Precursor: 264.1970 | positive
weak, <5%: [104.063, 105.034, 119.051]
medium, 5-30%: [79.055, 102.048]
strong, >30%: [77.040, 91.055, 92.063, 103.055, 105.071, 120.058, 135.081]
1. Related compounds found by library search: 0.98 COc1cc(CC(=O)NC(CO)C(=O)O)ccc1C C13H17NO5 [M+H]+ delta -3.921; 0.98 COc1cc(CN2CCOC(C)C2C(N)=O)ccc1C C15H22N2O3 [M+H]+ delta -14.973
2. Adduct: [M+H]+
3. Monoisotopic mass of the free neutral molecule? 263.1885
4. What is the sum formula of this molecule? C16H25NO2
5. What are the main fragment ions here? 135.081 C9H11O+; 120.058 C8H8O+; 103.055 C8H7+; 91.055 C7H7+; 77.040 C6H5+
6. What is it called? 4-ethyl-1-[(3-methoxy-4-methylphenyl)methyl]piperidin-4-ol
7. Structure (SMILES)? Cc1ccc(CN2CCC(O)(CC)CC2)cc1OC
8. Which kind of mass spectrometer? Bruker timsTOF Pro 2
9. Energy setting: 60 eV
10. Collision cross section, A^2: 167.4
